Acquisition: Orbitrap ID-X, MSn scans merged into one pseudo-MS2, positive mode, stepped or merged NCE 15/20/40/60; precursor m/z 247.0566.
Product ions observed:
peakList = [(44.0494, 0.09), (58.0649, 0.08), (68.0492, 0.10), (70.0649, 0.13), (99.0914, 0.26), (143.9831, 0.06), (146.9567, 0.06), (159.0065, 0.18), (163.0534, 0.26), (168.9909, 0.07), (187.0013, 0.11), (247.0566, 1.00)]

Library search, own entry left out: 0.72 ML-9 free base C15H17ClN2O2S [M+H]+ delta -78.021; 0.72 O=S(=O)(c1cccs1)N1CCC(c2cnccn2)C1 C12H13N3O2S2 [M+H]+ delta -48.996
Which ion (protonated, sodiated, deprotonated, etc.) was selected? [M+H]+
Formula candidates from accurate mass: C9H14N2O2S2 (-1.4 ppm), C9H11F5S (-3.4 ppm), C11H15ClO2S (+4.9 ppm); 17 CHNOPSFCl formulas within 5 ppm
Provide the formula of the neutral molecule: C9H14N2O2S2
Write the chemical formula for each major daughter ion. 163.0534 C5H11N2O2S+, 99.0914 C5H11N2+, 70.0649 C4H8N+
Output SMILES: O=S(=O)(c1cccs1)N1CCCNCC1
Compound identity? 1-(THIOPHENE-2-SULFONYL)-1,4-DIAZEPANE
